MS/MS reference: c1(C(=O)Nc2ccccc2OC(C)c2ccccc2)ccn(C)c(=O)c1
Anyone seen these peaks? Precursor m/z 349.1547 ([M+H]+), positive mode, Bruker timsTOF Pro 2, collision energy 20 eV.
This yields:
Abundant (>30%)	245.092, 349.155, 244.085
Less abundant (5-30%)	105.070, 216.090, 136.040
Low abundance (<5%)	243.077
Ion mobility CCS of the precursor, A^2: 179.0
